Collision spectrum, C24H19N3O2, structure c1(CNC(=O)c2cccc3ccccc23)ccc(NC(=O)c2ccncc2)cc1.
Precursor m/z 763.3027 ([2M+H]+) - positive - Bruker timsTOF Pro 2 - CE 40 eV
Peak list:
- major (over 30%): 211.0868 [C13H11N2O+],382.1562 [C24H20N3O2+]
- moderate (5 to 30%): 155.0485 [C11H7O+],199.0882 [C12H11N2O+]
- minor (up to 5%): 212.0839
